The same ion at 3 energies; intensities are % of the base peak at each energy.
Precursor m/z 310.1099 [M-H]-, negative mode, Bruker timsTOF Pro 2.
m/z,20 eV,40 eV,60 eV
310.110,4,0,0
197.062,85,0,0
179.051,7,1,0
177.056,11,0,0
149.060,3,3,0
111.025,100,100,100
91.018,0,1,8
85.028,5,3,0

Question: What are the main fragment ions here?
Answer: 111.025 C6H4FO-
Question: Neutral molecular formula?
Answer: C15H18FNO5
Question: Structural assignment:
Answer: CCC(Oc1ccccc1F)C(=O)N1CCOCC1C(=O)O
